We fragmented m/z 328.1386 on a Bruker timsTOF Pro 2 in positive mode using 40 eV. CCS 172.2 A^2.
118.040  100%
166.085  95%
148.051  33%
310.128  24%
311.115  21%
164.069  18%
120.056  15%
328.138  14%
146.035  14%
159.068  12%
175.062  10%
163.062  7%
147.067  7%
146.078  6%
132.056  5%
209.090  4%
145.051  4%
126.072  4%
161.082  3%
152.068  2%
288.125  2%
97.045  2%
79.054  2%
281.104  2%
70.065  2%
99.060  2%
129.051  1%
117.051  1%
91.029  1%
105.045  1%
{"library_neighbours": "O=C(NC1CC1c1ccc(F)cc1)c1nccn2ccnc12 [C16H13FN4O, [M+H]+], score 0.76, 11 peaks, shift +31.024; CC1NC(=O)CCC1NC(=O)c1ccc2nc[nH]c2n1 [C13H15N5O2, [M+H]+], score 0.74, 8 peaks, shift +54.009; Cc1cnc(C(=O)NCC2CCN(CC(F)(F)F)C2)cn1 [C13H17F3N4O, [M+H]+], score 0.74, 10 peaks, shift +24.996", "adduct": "[M+H]+", "formula": "C14H16F3N5O", "precursor_ion": "C14H17F3N5O+", "fragments": "166.085 C7H11F3N+; 148.051 C7H6N3O+; 118.040 C6H4N3+", "smiles": "NCC1CN(C(=O)c2ncnc3[nH]ccc23)CCC1C(F)(F)F"}
